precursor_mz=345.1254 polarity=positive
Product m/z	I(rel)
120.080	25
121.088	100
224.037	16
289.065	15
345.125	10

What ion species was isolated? [M+H]+
Candidate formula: C18H20N2O3S
Key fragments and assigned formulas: 224.037 C10H10NO3S+; 121.088 C8H11N+; 120.080 C8H10N+
Anyone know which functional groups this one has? amide, aniline nitrogen, sulfonamide, benzene ring
Exam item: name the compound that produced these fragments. N-[4-[(2,6-dimethylphenyl)sulfamoyl]phenyl]cyclopropanecarboxamide
Structure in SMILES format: C1CC1C(=O)Nc1ccc(S(=O)(=O)Nc2c(C)cccc2C)cc1
Which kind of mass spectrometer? Orbitrap ID-X
Energy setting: NCE 20%
